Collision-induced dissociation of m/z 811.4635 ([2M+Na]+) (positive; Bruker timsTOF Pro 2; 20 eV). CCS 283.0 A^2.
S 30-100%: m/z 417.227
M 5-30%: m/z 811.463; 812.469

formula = C23H30N4O2
fragments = 417.227 C23H30N4NaO2+
